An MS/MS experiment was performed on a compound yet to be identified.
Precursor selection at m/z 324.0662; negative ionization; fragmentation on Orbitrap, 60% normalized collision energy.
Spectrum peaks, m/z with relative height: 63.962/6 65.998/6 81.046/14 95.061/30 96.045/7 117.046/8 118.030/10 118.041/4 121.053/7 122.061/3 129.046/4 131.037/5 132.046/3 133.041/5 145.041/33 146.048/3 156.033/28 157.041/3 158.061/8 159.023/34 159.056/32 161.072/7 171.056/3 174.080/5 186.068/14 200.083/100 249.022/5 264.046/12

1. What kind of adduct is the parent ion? [M-H]-
2. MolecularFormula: C13H15N3O5S
3. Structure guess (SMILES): COc1ccc(C(=O)O)c(NS(=O)(=O)c2cn(C)nc2C)c1
